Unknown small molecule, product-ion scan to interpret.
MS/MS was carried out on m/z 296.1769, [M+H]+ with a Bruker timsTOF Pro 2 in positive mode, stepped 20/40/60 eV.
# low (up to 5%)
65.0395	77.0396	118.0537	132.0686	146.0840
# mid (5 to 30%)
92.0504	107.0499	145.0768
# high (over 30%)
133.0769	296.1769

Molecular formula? C18H21N3O
Functional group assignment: phenol, secondary amine, benzene ring, pyridine, imidazole
Assigned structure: Cc1ccc2ncc(CNC(C)Cc3cccc(O)c3)n2c1
